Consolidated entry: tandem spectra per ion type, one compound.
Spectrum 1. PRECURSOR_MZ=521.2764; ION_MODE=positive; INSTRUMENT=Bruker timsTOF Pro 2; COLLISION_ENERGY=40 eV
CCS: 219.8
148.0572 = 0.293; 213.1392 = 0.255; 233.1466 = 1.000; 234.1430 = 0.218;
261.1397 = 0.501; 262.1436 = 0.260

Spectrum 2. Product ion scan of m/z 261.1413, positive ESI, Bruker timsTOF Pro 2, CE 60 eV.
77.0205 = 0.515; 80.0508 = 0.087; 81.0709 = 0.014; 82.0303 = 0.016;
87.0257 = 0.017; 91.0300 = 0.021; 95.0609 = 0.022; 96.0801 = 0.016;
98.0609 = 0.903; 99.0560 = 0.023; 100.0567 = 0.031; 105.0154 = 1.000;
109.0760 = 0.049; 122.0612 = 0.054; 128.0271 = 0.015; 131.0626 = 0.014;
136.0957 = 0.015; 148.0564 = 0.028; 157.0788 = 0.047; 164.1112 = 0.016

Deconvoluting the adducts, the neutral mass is 260.1346 from 521.2764 as [2M+H]+, 260.1340 from 261.1413 as [M+H]+.
FORMULA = C12H18F2N2O2
FRAGMENTS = from the [M+H]+ precursor, 109.0760 C6H9N2+; 105.0154 C4H3F2O+; 100.0567 C5H7FN+; 98.0609 C5H8NO+; 77.0205 C3H3F2+
SMILES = CC(C)CC1C(=O)NCCN1C(=O)C1CC1(F)F
